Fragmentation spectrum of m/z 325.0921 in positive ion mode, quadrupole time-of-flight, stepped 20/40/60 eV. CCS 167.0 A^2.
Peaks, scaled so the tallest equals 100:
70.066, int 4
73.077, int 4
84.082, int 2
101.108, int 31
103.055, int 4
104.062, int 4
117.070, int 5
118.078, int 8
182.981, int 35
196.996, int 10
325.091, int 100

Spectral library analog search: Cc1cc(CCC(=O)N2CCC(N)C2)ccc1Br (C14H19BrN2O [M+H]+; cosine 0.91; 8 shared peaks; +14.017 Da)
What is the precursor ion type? [M+H]+
Mass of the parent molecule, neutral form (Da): 324.0837
Elemental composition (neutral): C15H21BrN2O
Assign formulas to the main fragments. 196.996 C9H10Br+, 182.981 C8H8Br+, 118.078 C9H10+, 117.070 C9H9+, 104.062 C8H8+, 101.108 C5H13N2+, 73.077 C3H9N2+, 70.066 C4H8N+
Which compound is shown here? 3-(4-bromo-3-methylphenyl)-N-methyl-N-(pyrrolidin-3-yl)propanamide
Which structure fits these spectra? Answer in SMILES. Cc1cc(CCC(=O)N(C)C2CCNC2)ccc1Br
